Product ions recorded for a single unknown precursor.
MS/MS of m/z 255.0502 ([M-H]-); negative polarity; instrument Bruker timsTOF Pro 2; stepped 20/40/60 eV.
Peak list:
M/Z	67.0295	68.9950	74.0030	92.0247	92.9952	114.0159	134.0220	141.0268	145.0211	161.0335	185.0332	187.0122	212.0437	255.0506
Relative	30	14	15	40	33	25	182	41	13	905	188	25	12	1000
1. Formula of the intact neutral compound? C10H7F3N4O
2. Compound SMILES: O=C(Nc1cc(C(F)(F)F)ccn1)c1cc[nH]n1
